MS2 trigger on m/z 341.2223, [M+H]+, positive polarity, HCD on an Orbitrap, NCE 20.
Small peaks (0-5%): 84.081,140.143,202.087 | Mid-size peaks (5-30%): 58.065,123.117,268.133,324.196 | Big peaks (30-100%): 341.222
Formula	C21H28N2O2
Smiles	CC1(C)CC(NC(=O)COc2ccc3ccccc3c2)CC(C)(C)N1
